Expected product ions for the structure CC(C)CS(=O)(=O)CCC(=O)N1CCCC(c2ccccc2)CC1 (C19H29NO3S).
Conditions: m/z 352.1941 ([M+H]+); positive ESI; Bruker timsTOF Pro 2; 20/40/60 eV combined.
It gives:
| Product m/z | abundance % | Annotation |
| :-: | :-: | :-: |
| 87.027 | 7 | C4H7S+ |
| 91.055 | 15 | C7H7+ |
| 98.097 | 5 | C6H12N+ |
| 105.037 | 8 | C4H9OS+ |
| 105.070 | 6 | C8H9+ |
| 117.070 | 8 | C9H9+ |
| 131.086 | 9 | C10H11+ |
| 174.128 | 4 | C12H16N+ |
| 176.144 | 47 | C12H18N+ |
| 230.154 | 67 | C15H20NO+ |
| 352.195 | 100 | C19H30NO3S+ |
CCS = 185.3
